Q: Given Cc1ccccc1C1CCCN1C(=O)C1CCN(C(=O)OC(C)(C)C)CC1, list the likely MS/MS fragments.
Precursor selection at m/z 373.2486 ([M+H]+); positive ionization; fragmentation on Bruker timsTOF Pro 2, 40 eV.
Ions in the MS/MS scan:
112.0754 = 100, 145.0985 = 57, 119.0510 = 23, 84.0833 = 18, 299.1780 = 17, 299.1825 = 11, 188.1069 = 10, 145.1027 = 8, 155.0791 = 8, 301.1744 = 8, 105.0694 = 8, 130.0752 = 8
CCS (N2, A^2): 197.4
